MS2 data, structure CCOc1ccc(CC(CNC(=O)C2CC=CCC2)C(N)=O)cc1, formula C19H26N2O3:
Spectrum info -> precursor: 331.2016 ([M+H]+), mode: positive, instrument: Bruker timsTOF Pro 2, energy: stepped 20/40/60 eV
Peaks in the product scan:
30-100%: m/z 107.0495	135.0811	189.0917	314.1752
5-30%: m/z 81.0699	126.0919	133.0652	206.1180
